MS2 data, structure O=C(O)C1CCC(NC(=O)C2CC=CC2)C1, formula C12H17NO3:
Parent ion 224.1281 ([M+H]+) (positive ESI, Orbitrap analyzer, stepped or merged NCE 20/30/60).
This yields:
+++ (30-100%): 67.0543 [C5H7+] 112.0758 [C6H10NO+]. ++ (5-30%): 65.0387 [C5H5+] 69.0700 [C5H9+] 95.0492 [C6H7O+] 130.0864 [C6H12NO2+] 178.1229 [C11H16NO+] 206.1178 [C12H16NO2+] 224.1283 [C12H18NO3+]. + (0-5%): 41.0387 [C3H5+] 44.0132 [CH2NO+] 84.0810 [C5H10N+].
